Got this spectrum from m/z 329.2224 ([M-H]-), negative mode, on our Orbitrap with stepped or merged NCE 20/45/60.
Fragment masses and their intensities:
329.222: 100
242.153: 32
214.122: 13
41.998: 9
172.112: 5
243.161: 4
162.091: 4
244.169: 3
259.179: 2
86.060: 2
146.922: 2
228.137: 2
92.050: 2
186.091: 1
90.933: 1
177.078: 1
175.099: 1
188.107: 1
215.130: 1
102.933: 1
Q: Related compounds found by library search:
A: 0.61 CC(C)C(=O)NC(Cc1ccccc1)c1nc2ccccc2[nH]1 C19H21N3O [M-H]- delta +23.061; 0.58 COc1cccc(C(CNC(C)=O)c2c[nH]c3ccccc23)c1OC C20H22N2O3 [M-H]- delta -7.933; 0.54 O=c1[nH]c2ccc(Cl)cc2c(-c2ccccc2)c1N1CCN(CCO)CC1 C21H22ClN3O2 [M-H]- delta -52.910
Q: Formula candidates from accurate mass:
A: C15H30F4N2O (+0.8 ppm), C13H27FN8O (+1.5 ppm), C10H28F2N8O2 (-2.0 ppm), C20H30N2O2 (-3.2 ppm), C18H29F3N2 (+4.2 ppm); 7 CHNOPSFCl formulas within 5 ppm
Q: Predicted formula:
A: C20H30N2O2
Q: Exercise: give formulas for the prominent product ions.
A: 244.169 C16H22NO-; 243.161 C16H21NO-; 242.153 C16H20NO-; 214.122 C14H16NO-; 172.112 C12H14N-; 162.091 C10H12NO-; 41.998 CNO-
Q: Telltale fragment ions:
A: 41.998 = cyanate
Q: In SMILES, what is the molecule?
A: CC(C)NC(=O)C1(c2ccc(NC(=O)C(C)C)cc2)CCCCC1
